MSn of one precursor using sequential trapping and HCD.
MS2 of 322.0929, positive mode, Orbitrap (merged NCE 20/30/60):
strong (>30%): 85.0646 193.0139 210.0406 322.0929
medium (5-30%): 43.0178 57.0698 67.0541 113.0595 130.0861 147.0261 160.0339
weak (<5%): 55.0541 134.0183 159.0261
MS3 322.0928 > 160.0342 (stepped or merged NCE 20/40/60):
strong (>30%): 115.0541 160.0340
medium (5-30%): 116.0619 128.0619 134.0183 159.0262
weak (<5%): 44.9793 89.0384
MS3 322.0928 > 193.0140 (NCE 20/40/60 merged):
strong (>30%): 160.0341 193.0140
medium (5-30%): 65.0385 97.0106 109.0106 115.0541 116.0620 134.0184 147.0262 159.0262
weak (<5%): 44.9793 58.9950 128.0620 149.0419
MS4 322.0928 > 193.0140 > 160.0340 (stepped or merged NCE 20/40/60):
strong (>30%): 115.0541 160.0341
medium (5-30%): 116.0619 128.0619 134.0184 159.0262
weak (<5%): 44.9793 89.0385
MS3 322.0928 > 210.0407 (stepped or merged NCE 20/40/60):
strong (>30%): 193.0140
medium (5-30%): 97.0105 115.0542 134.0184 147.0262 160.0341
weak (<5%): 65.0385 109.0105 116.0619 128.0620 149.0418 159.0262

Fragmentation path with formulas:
C16H20NO2S2+ -(C6H11NO2)-> C10H9S2+ -(HS)-> C10H8S+
C16H20NO2S2+ -(C6H8O2)-> C10H12NS2+
What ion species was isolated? [M+H]+. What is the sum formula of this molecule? C16H19NO2S2. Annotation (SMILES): O=C(NCCc1ccc(-c2ccsc2)s1)C1CCOCC1.
